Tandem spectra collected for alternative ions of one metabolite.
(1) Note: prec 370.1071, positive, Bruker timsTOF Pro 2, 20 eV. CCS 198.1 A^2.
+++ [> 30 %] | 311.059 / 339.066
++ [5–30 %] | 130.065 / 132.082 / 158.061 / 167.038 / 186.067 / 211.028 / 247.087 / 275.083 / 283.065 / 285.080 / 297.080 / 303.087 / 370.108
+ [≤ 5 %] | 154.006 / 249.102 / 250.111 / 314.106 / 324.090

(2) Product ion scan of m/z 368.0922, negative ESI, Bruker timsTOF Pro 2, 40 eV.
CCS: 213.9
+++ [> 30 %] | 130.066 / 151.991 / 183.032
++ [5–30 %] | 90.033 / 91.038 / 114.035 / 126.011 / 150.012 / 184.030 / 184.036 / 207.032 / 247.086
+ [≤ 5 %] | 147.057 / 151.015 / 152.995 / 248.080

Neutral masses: 369.0998 from 370.1071 as [M+H]+; 369.0995 from 368.0922 as [M-H]-.
What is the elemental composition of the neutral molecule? C18H16ClN5O2
Exercise: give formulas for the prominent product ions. from the [M+H]+ precursor, 339.066 C17H12ClN4O2+, 303.087 C17H11N4O2+, 167.038 C8H8ClN2+, 154.006 C7H5ClNO+
Identified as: N-[2-chloro-5-(methylcarbamoyl)phenyl]-1-(3-methylphenyl)-1H-1,2,3-triazole-4-carboxamide
Structural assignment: c1ccc(-n2cc(C(=O)Nc3cc(C(=O)NC)ccc3Cl)nn2)cc1C
